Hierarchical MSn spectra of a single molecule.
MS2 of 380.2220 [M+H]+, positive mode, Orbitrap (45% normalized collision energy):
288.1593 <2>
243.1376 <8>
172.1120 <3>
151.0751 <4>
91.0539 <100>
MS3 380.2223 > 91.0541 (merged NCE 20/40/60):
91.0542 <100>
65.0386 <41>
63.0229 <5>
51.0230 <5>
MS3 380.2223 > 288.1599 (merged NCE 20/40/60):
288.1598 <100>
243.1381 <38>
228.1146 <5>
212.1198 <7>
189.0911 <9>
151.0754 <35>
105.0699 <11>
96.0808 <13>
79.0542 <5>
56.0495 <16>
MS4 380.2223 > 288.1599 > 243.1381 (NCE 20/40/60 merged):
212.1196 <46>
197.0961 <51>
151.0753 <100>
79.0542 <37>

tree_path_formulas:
C24H30NO3+ -(C17H23NO3)-> C7H7+
C24H30NO3+ -(C7H8)-> C17H22NO3+ -(CH3NO)-> C16H19O2+
Question: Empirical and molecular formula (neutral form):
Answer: C24H29NO3
Question: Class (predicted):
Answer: Piperidines / Benzylpiperidines
Question: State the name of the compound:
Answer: donepezil
Question: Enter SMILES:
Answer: c1c2c(cc(OC)c1OC)C(=O)C(CC1CCN(Cc3ccccc3)CC1)C2
